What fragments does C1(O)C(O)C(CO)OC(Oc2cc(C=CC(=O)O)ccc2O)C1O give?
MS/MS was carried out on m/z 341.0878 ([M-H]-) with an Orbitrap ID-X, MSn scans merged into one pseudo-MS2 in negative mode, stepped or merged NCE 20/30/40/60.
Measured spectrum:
89.0396 | 0.06 (C7H5-); 107.0502 | 0.04 (C7H7O-); 117.0346 | 0.02 (C8H5O-); 134.0372 | 0.28 (C8H6O2-); 135.0449 | 1.00 (C8H7O2-); 179.0348 | 0.60 (C9H7O4-); 341.0853 | 0.08
